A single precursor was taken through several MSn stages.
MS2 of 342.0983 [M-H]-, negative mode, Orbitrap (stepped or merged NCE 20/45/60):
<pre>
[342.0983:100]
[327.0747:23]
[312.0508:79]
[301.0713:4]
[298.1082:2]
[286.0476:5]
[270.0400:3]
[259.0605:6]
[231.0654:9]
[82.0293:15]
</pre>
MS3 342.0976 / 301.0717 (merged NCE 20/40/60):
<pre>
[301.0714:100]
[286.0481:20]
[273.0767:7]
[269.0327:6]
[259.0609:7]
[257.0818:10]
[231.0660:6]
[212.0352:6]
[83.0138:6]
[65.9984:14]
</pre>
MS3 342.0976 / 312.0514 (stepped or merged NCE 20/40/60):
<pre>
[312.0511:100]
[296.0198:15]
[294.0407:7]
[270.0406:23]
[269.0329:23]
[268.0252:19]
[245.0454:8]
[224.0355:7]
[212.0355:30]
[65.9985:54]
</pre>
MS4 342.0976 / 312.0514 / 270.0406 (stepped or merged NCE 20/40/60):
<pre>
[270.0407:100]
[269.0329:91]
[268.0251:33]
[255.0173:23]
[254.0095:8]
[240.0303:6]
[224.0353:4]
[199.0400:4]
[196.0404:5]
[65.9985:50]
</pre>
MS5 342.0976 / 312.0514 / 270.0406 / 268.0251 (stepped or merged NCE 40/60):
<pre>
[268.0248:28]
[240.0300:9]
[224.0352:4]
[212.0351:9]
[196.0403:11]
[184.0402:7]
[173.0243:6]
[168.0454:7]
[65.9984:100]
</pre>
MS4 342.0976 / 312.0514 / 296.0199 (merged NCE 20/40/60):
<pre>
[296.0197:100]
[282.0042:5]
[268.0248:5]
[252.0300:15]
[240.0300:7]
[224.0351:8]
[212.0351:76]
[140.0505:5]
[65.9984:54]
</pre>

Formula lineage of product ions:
C18H16NO6-, minus C2H3N gives C16H13O6-
C18H16NO6-, minus C2H6 gives C16H10NO6-, minus C2H2O gives C14H8NO5-, minus H2 gives C14H6NO5-
C18H16NO6-, minus C2H6 gives C16H10NO6-, minus CH4 gives C15H6NO6-
Determine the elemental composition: C18H17NO6. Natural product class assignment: Polyketides > Aromatic polyketides > Usnic acid and derivatives. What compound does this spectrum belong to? Usenamine A. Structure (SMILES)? CC(=O)c1c(O)c(C)c(O)c2c1OC1=CC(=O)C(=C(C)N)C(=O)C12C.
